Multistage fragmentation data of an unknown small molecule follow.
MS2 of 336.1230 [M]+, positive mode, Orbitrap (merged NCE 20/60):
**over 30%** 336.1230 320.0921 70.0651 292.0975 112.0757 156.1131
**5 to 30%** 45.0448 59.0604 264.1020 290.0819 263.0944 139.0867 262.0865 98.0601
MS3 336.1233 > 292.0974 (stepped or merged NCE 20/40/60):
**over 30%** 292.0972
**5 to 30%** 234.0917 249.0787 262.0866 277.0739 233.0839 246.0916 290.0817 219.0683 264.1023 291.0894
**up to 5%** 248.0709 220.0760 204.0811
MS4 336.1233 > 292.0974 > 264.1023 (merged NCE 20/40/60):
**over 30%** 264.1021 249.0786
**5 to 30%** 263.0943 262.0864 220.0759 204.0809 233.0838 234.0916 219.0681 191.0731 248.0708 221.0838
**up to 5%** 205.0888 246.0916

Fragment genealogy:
C20H18NO4+ -(C2H4O)-> C18H14NO3+ -(CO)-> C17H14NO2+
Provide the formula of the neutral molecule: C20H18NO4+
Class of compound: Protoberberine alkaloids and derivatives
Give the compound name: Epiberberine
Molecular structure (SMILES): COc1cc2c(cc1OC)-c1cc3ccc4c(c3c[n+]1CC2)OCO4
